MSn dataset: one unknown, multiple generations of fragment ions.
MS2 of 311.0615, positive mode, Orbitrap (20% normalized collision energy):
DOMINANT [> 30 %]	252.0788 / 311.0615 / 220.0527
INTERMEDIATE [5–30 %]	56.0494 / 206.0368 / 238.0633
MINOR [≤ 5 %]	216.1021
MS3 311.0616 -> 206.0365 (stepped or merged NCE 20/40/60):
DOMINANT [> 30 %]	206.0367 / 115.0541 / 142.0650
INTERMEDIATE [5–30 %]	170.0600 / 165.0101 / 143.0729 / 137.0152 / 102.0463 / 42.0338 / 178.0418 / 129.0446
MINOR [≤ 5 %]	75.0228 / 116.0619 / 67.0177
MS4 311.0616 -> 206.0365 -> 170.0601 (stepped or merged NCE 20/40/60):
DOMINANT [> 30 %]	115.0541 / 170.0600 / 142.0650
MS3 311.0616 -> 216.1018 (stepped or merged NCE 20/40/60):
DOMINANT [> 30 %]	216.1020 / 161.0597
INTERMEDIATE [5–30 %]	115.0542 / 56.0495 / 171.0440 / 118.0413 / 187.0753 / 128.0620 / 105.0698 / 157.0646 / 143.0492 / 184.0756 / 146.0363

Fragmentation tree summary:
C14H16ClN2O2S+ -(C3H7NOS)-> C11H9ClNO+ -(ClH)-> C11H8NO+
C14H16ClN2O2S+ -(CH2ClNS)-> C13H14NO2+
Precursor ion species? [M+H]+. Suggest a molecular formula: C14H15ClN2O2S. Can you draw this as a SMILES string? N1C(=S)N(C)C(C)=C(C(=O)OC)C1c1ccccc1Cl. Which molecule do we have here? methyl 4-(2-chlorophenyl)-1,6-dimethyl-2-thioxo-1,2,3,4-tetrahydro-5-pyrimidinecarboxylate.
